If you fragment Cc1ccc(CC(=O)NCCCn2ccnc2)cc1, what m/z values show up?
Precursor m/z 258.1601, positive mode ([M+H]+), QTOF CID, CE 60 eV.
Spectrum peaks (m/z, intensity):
77.039 20
79.055 19
103.055 13
105.071 100
CCS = 161.3
